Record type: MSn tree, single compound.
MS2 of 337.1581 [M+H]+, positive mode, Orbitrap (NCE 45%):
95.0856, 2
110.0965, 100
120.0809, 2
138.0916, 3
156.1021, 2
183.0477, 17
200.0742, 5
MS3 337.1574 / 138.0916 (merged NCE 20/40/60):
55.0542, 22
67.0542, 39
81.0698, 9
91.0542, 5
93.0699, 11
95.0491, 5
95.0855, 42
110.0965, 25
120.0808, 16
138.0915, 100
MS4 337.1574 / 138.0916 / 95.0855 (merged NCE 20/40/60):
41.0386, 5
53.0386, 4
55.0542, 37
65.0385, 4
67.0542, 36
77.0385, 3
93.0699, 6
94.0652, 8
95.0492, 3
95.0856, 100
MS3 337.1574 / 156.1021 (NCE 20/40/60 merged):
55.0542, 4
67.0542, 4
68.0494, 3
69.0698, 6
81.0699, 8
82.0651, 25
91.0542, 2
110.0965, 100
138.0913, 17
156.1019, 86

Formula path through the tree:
C17H25N2O3S+, minus C9H13NO2S gives C8H12NO+, minus CHNO gives C7H11+
Candidate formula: C17H24N2O3S. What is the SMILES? CS(=O)(=O)c1ccccc1CCNC(=O)C12CCCC1NCC2.
